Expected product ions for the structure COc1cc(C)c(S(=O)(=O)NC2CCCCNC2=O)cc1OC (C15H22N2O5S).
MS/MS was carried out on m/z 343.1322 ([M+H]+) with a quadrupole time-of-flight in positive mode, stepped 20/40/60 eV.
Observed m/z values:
78.047   10 [C6H6+] | 79.054   7 [C6H7+] | 84.082   13 [C5H10N+] | 91.055   5 [C7H7+] | 107.050   9 [C7H7O+] | 108.057   13 [C7H8O+] | 111.092   9 [C6H11N2+] | 121.029   23 | 136.052   35 [C8H8O2+] | 139.076   5 [C8H11O2+] | 151.076   100 [C9H11O2+] | 163.054   5 | 167.071   31 | 191.049   75 | 215.038   29 [C9H11O4S+] | 325.122   6 [C15H21N2O4S+]
